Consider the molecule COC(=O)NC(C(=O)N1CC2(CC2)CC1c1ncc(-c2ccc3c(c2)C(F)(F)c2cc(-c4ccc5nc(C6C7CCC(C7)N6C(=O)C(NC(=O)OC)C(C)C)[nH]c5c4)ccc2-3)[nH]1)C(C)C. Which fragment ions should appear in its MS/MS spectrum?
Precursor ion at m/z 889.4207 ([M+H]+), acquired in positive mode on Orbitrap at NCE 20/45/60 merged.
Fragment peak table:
68.0493 266
86.0959 74 C5H12N+
87.0800 109
94.0650 76 C6H8N+
96.0807 999 C6H10N+
98.0598 364
130.0862 543 C6H12NO2+
144.1021 81
385.1264 233
463.1724 180
480.2006 133
637.2759 180
683.2947 82 C41H37F2N6O2+
715.3262 96
